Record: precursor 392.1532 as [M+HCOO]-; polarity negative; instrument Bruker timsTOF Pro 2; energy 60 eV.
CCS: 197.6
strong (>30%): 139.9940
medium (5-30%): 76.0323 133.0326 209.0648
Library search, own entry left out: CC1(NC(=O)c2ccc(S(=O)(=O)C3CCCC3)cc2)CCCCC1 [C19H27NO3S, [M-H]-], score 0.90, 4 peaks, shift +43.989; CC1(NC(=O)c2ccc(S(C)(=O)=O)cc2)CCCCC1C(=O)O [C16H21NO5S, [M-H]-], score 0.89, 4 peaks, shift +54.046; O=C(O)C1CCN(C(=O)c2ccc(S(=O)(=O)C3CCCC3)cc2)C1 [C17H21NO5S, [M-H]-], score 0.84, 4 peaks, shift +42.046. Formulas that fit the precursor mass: C19H25NO3S (-1.5 ppm), C9H20F3N7O4 (+6.1 ppm), C10H26ClN5O6 (-6.2 ppm); 51 CHNOPSFCl formulas within 10 ppm. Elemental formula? C19H25NO3S. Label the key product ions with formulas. 209.0648 C11H13O2S-; 139.9940 C6H4O2S-; 76.0323 C6H4-. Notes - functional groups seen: amide, sulfone, benzene ring. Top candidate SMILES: N(CC1(C2CC2)CC1)C(=O)c1ccc(S(=O)(=O)C2CCCC2)cc1.
